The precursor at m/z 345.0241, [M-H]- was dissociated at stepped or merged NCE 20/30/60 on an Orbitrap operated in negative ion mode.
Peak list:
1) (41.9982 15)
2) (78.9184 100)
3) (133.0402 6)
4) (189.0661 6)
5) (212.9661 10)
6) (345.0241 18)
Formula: C16H15BrN2O2
Precursor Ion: C16H14BrN2O2-
Fragments: 212.9661 C7H6BrN2O-, 78.9184 Br-, 41.9982 CNO-
Smiles: O=C(CCc1ccccc1)NNC(=O)c1ccccc1Br
